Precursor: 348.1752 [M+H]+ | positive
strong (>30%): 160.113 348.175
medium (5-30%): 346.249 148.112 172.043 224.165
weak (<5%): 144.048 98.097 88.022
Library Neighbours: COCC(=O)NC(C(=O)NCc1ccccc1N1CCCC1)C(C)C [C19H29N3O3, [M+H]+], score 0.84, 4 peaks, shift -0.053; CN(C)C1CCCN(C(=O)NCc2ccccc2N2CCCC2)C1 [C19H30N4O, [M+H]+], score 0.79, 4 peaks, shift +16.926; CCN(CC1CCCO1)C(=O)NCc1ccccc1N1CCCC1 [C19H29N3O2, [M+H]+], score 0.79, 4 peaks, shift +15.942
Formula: C18H25N3O2S
Precursor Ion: C18H26N3O2S+
Smiles: CCC(=O)N1CSCC1C(=O)NCc1ccccc1N1CCCC1
Name: 3-propanoyl-N-{[2-(pyrrolidin-1-yl)phenyl]methyl}-1,3-thiazolidine-4-carboxamide
Instrument: Bruker timsTOF Pro 2
Collision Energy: 20 eV
Ccs: 177.7
